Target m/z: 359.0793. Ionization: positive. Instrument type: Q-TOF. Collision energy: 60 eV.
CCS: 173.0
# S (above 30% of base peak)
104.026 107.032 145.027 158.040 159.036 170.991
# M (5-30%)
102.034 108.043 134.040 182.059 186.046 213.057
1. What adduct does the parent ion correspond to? [M+H]+
2. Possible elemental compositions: C15H17F2N2O2PS (+1.1 ppm), C14H13F3N4O2S (+2.5 ppm), C12H24ClN2O2PS2 (+4.2 ppm), C13H17F3O6S (+6.2 ppm); 138 CHNOPSFCl formulas within 10 ppm
3. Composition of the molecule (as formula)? C14H13F3N4O2S
4. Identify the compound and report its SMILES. CC(C)n1cc(C#N)c(NS(=O)(=O)c2ccccc2C(F)(F)F)n1
